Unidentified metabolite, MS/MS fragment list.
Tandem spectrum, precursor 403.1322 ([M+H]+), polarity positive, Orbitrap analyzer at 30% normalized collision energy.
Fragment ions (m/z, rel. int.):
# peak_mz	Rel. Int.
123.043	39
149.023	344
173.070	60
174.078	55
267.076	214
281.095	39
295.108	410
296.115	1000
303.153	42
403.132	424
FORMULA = C20H22N2O5S
SMILES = CCCS(=O)(=O)N1CCCc2ccc(NC(=O)c3ccc4c(c3)OCO4)cc21
NAME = N-[1-(propane-1-sulfonyl)-1,2,3,4-tetrahydroquinolin-7-yl]-2H-1,3-benzodioxole-5-carboxamide
